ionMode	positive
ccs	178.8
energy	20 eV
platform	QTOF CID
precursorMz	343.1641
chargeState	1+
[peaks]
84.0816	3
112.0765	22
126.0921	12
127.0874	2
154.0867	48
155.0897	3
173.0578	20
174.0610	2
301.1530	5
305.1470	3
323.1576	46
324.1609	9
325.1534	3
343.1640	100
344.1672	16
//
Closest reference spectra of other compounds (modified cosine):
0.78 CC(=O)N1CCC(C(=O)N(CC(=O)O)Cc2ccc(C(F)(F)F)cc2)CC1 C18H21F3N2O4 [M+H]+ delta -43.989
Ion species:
[M+H]+
Neutral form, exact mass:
342.1555
State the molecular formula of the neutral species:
C17H21F3N2O2
Main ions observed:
323.1576 C17H21F2N2O2+; 173.0578 C9H8F3+; 154.0867 C8H12NO2+; 126.0921 C7H12NO+; 112.0765 C6H10NO+
Which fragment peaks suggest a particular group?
84.0816 = tetrahydropyridinium (piperidine type)
Identify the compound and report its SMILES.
CC(=O)N1CCCC(C(=O)NCc2ccc(C(F)(F)F)cc2C)C1
